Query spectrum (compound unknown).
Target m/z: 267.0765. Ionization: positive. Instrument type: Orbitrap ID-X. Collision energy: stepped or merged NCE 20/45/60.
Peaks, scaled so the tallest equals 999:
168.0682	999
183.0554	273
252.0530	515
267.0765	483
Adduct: [M+H]+
Neutral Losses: CH3 (a methyl radical) to 252.0530
Formula: C15H10N2O3
Smiles: O(C)c1c(O)c(=O)n2c3ccccc3c3ccnc1c32
Name: Nigakinone
Reported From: Picrasma quassioides, Quassia amara, among others
